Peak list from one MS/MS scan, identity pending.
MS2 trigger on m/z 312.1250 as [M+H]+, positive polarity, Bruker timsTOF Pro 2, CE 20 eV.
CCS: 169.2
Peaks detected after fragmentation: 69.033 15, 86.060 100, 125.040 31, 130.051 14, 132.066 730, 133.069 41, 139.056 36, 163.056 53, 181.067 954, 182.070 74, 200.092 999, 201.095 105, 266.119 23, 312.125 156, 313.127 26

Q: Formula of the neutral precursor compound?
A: C15H18FNO5
Q: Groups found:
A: carboxylic acid, amide, benzene ring, morpholine, aryl fluoride
Q: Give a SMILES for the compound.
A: O=C(O)C1COCCN1C(=O)CCCOc1ccccc1F
Q: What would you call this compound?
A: 4-[4-(2-fluorophenoxy)butanoyl]morpholine-3-carboxylic acid
